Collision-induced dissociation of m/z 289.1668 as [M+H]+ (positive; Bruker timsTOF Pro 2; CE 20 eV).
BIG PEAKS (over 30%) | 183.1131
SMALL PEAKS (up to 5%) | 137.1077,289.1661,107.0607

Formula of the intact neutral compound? C15H20N4O2
Which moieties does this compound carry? amide; alcohol; pyridine; pyrazole
Give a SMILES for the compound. Cc1nn(C)c(C)c1C(C)C(=O)Nc1cnccc1CO
